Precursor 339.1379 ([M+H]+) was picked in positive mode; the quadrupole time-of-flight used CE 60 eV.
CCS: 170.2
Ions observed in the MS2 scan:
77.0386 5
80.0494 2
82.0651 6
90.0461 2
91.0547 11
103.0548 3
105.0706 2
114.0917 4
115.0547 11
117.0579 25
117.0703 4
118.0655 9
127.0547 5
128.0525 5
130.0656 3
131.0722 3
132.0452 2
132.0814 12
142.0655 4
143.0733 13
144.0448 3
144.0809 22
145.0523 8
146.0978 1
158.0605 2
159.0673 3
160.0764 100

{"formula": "C16H22N2O4S", "groups": "alcohol, methoxy, sulfonamide, benzene ring, indole, pyrrolidine", "smiles": "COC1CC(CO)N(S(=O)(=O)c2c(C)n(C)c3ccccc23)C1"}
